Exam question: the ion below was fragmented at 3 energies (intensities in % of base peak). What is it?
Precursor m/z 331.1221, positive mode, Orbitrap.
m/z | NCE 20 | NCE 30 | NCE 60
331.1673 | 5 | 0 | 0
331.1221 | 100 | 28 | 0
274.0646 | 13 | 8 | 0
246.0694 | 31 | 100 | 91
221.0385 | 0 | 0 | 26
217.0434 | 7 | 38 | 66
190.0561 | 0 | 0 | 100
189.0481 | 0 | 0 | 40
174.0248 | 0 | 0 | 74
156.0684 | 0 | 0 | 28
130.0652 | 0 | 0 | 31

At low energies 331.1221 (C16H19N4O2S+) dominates the spectrum; 190.0561 (C10H10N2S+) does so at high energies.
Adduct	[M+H]+
Fragments	274.0646 C13H12N3O2S+, 246.0694 C12H12N3OS+, 217.0434 C11H9N2OS+, 190.0561 C10H10N2S+, 189.0481 C10H9N2S+, 174.0248 C9H6N2S+
Formula	C16H18N4O2S
Smiles	C=CCNC(=O)CNC(=O)c1cccc(-n2ccnc2SC)c1
Name	2-({3-[2-(methylsulfanyl)-1H-imidazol-1-yl]phenyl}formamido)-N-(prop-2-en-1-yl)acetamide
